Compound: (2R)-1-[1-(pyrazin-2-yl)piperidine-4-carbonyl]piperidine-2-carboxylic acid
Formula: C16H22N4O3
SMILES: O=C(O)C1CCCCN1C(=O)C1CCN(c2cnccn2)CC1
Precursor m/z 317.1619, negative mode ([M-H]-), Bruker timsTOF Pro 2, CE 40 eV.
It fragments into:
# major (>30%)
94.041 [C4H4N3-] 128.072 [C6H10NO2-]
# moderate (5-30%)
108.057 [C5H6N3-] 120.057 [C6H6N3-] 150.092 [C9H12NO-] 160.088 [C9H10N3-] 162.103 [C9H12N3-] 164.108 [C10H14NO-] 166.123 [C10H16NO-] 188.083 [C10H10N3O-]
# minor (<5%)
110.060 [C6H8NO-]
CCS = 182.3
